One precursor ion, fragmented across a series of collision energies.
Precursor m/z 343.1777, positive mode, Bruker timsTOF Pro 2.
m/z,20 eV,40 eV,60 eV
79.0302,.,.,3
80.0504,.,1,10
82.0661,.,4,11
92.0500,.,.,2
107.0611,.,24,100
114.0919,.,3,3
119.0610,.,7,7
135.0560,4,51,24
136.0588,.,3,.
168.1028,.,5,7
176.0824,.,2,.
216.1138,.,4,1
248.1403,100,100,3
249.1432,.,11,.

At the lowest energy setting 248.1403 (C13H18N3O2+) is the base peak; at the highest, 107.0611 (C6H7N2+) is.
{"adduct": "[M+H]+", "fragments": "248.1403 C13H18N3O2+; 135.0560 C7H7N2O+; 107.0611 C6H7N2+; 82.0661 C5H8N+", "formula": "C18H22N4O3", "smiles": "COC1CC(COc2cccnc2)N(C(=O)CCc2ccncn2)C1"}
